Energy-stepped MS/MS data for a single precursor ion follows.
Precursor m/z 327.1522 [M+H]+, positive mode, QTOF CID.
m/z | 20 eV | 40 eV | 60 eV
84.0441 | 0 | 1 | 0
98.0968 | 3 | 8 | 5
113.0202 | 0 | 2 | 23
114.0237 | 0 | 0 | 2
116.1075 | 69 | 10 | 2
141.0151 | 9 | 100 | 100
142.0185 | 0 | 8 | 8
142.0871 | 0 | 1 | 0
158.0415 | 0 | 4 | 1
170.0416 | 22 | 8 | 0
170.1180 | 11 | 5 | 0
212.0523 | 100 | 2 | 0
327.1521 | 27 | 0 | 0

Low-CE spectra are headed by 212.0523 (C10H8F2NO2+); high-CE spectra are headed by 141.0151 (C7H3F2O+).
Question: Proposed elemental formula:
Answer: C16H20F2N2O3
Question: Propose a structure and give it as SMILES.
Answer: CC1CN(C(=O)CCNC(=O)c2ccc(F)cc2F)CC(C)O1
